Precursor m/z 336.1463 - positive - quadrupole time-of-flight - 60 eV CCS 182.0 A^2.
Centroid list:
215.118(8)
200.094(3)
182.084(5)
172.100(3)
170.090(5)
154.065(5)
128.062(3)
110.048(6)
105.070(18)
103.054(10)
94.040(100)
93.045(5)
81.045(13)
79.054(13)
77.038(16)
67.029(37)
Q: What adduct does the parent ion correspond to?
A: [M+H]+
Q: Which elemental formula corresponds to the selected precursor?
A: C18H18N5O2+
Q: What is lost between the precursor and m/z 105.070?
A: C10H9N5O2
Q: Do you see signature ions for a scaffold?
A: 77.038 = phenyl
Q: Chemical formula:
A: C18H17N5O2
Q: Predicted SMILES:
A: Cc1cccc(Oc2ncccc2NC(=O)c2nccnc2N)c1C
